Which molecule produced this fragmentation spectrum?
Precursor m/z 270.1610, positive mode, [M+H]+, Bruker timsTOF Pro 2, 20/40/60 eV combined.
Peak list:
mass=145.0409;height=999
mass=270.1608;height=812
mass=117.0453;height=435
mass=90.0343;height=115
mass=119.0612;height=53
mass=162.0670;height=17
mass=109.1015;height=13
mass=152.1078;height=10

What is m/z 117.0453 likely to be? C7H5N2+. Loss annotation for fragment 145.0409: C8H15N. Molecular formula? C16H19N3O. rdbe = 9. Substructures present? amide, benzene ring, pyrrolidine, imidazole. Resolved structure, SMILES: O=C(c1ccc2[nH]cnc2c1)N1CCCC1C1CCC1.
